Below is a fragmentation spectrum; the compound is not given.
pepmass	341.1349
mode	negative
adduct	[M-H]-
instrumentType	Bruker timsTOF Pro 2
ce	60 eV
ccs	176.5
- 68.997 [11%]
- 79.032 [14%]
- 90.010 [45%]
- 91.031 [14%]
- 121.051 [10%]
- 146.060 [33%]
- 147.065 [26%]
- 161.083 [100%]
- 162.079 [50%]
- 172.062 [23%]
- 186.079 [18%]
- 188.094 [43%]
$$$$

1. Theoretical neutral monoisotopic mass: 342.1416
2. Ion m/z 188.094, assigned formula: C9H10N5-
3. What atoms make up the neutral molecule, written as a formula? C14H17F3N6O
4. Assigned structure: Cc1nc(N2CCCC2C(=O)NCC(F)(F)F)c2cnn(C)c2n1
